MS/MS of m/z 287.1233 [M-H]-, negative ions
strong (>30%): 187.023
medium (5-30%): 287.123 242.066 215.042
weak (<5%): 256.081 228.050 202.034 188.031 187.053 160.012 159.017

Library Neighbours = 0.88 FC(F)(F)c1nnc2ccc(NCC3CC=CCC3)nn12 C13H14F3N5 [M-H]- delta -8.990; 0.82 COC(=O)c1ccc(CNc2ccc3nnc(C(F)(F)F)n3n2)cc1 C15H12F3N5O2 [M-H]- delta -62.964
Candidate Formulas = C12H23ClF2O3 (+0.7 ppm), C11H23F2O4P (+1.3 ppm), C11H15F3N6 (-1.6 ppm), C14H25O2PS (-2.5 ppm), C16H20N2OS (+3.3 ppm); 14 CHNOPSFCl formulas within 5 ppm
Formula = C11H15F3N6
Fragments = 242.066 C9H7F3N5-, 215.042 C7H4F3N5-, 187.023 C6H2F3N4-
Smiles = CCN(C)CCNc1ccc2nnc(C(F)(F)F)n2n1
Instrument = Orbitrap ID-X
Collision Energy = NCE 30%
